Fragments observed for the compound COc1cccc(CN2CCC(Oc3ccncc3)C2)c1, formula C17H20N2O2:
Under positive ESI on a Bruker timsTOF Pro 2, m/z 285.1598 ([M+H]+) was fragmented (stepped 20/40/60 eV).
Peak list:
strong (>30%): 285.160 121.066
medium (5-30%): 216.103 91.055 78.047 77.040
weak (<5%): 190.123 106.042
